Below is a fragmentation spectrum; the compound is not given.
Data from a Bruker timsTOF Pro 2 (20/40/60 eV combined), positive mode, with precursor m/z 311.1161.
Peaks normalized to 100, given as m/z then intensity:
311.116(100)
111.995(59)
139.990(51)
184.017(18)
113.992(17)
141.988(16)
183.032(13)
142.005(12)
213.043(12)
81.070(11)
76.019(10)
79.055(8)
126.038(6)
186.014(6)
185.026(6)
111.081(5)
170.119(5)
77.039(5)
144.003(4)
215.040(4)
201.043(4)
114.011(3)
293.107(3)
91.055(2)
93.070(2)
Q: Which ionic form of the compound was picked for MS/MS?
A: [M+H]+
Q: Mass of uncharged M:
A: 310.1084
Q: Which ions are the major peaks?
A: 213.043 C9H10ClN2O2+; 184.017 C8H7ClNO2+; 183.032 C8H8ClN2O+; 142.005 C6H5ClNO+; 139.990 C6H3ClNO+; 111.995 C5H3ClN+; 81.070 C6H9+; 76.019 C5H2N+
Q: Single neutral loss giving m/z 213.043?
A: C6H10O
Q: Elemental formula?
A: C15H19ClN2O3
Q: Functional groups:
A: amide, pyridine, aryl chloride
Q: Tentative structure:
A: C1N(C(=O)c2cncc(Cl)c2)CCOCC12CCOCC2
